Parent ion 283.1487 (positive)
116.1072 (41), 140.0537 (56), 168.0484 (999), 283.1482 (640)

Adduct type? [M+H]+. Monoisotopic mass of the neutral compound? 282.1402. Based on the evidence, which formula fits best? C14H22N2O2S. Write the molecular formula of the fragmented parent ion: C14H23N2O2S+. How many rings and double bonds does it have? 5. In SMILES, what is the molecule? Cc1nc(CCCC(=O)N2CCC(CCO)C2)cs1. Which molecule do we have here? 1-[3-(2-hydroxyethyl)pyrrolidin-1-yl]-4-(2-methyl-1,3-thiazol-4-yl)butan-1-one. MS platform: Bruker timsTOF Pro 2. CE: 20 eV.
